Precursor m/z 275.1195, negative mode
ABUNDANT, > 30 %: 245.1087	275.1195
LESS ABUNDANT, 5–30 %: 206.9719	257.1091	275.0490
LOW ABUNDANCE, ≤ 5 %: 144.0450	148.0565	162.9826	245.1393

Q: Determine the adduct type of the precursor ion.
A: [M-H]-
Q: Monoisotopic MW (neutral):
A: 276.1274
Q: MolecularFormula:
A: C15H17FN2O2
Q: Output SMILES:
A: Cc1cc(F)cc2[nH]c(C(=O)NC3(CCO)CC3)cc12
Q: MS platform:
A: Orbitrap ID-X
Q: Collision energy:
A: 20% (normalized)
